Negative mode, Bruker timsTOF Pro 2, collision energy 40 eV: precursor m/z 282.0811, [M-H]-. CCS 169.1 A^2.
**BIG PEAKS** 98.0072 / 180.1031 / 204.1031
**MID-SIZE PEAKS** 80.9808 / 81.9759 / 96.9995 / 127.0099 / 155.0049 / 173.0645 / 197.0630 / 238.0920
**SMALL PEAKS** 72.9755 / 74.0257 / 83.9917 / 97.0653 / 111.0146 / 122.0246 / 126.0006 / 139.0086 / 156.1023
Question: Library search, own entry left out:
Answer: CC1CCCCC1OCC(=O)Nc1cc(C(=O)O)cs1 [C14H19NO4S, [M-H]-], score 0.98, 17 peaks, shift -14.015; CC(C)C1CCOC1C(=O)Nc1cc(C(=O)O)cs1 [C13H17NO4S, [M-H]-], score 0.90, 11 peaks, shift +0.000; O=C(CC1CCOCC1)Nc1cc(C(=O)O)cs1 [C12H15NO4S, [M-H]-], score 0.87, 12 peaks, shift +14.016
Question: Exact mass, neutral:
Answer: 283.0878
Question: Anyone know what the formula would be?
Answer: C13H17NO4S
Question: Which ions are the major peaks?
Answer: 238.0920 C12H16NO2S-; 98.0072 C4H4NS-; 80.9808 C4HS-
Question: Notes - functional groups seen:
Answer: carboxylic acid; amide; thiophene
Question: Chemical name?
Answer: 5-[2-(cyclohexyloxy)acetamido]thiophene-3-carboxylic acid
Question: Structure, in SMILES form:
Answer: O=C(COC1CCCCC1)Nc1cc(C(=O)O)cs1
